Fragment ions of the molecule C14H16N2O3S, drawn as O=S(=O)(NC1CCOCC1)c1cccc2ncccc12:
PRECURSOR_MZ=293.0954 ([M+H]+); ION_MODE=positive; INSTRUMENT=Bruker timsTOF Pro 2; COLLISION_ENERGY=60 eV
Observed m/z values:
102.047	11
117.057	5
128.050	8 "C9H6N+"
129.058	100 "C9H7N+"
146.060	4
209.038	5 "C9H9N2O2S+"
CCS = 169.2
